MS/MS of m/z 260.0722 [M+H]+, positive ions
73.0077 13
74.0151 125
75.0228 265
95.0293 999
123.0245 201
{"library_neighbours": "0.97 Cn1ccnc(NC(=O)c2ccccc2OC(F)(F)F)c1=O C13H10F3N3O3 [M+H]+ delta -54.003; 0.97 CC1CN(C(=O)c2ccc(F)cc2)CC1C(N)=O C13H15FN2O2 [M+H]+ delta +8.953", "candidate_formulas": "C6H12ClF2N5O2 (+0.6 ppm), C14H10FNO3 (+1.7 ppm), C9H11ClFN5O (+5.0 ppm), C9H19ClFNS2 (+6.9 ppm); 29 CHNOPSFCl formulas within 10 ppm", "formula": "C14H10FNO3", "fragments": "123.0245 C7H4FO+, 95.0293 C6H4F+, 75.0228 C6H3+, 74.0151 C6H2+", "smiles": "C(=O)(O)c1cccc(NC(=O)c2ccc(F)cc2)c1", "name": "3-(4-fluorobenzamido)benzoic acid", "instrument": "Bruker timsTOF Pro 2", "collision_energy": "60 eV", "ccs": "158.6"}
